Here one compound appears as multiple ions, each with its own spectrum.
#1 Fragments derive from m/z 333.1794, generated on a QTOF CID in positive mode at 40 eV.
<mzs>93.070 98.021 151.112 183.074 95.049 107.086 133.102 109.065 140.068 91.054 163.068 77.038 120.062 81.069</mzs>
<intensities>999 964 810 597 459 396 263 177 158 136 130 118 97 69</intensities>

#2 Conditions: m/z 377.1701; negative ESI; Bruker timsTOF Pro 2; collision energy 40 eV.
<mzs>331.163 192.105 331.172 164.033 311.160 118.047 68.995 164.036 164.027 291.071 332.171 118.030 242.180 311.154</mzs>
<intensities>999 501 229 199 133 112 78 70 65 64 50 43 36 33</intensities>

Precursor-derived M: 332.1721 from 333.1794 as [M+H]+, 332.1719 from 377.1701 as [M+HCOO]-.
{"formula": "C16H23F3N2O2", "fragments": "from the [M+H]+ precursor, 183.074 C6H10F3N2O+, 151.112 C10H15O+, 98.021 C2H3F3N+, 95.049 C6H7O+, 93.070 C7H9+", "smiles": "O=C(NC(C1CC1)C(F)(F)F)NC12CC3CC(CC(O)(C3)C1)C2"}
